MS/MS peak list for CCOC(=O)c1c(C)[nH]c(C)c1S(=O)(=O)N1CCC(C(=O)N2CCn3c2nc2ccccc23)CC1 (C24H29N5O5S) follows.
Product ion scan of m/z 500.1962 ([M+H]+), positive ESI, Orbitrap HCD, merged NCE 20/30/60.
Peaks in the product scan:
(80.0493 13.6) <C5H6N+>
(82.0650 19.3) <C5H8N+>
(98.0600 3.8) <C5H8NO+>
(109.0521 6.8) <C6H7NO+>
(160.0870 100.0) <C9H10N3+>
(186.0220 12.5) <C7H8NO3S+>
(202.0171 7.4) <C7H8NO4S+>
(213.0331 7.0) <C8H9N2O3S+>
(267.0800 4.6) <C12H15N2O3S+>
(269.1399 25.1) <C15H17N4O+>
(454.1545 13.4) <C22H24N5O4S+>
(500.1959 7.6) <C24H30N5O5S+>
